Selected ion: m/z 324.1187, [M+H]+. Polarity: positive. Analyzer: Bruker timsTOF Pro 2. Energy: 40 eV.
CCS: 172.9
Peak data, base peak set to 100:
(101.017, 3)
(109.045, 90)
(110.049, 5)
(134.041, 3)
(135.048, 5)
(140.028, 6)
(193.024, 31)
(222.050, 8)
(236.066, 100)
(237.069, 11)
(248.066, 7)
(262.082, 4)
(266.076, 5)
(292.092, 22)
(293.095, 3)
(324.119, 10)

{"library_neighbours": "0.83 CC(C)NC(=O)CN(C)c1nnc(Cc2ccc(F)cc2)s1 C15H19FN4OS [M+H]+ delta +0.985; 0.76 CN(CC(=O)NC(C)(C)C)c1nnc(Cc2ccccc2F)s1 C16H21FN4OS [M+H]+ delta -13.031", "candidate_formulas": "C20H15F2NO (-2.3 ppm), C15H18FN3O2S (+3.2 ppm), C10H21N5O3S2 (+8.8 ppm); 56 CHNOPSFCl formulas within 10 ppm", "formula": "C15H18FN3O2S", "precursor_ion": "C15H19FN3O2S+", "fragments": "292.092 C14H15FN3OS+, 236.066 C11H11FN3S+, 222.050 C10H9FN3S+, 193.024 C9H6FN2S+, 109.045 C7H6F+", "diagnostic_ions": "109.045 = fluorobenzyl", "smiles": "COCC1CN(c2nnc(Cc3ccc(F)cc3)s2)CCO1"}
